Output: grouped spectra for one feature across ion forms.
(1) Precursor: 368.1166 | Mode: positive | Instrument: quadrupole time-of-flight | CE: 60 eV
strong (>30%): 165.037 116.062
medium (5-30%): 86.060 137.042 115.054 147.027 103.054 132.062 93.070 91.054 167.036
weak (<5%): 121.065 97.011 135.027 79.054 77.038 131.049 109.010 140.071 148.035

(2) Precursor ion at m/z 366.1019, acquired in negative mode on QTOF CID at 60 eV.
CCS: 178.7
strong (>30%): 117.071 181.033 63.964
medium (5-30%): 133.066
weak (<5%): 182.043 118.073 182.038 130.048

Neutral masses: 367.1093 from 368.1166 as [M+H]+, 367.1092 from 366.1019 as [M-H]-.
Formula: C17H21NO6S
Fragments: from the [M-H]- precursor, 181.033 C9H9O2S-, 117.071 C9H9-, 63.964 O2S-
Smiles: O=C(O)C1CN(C(=O)CCS(=O)(=O)c2ccc3c(c2)CCC3)CCO1
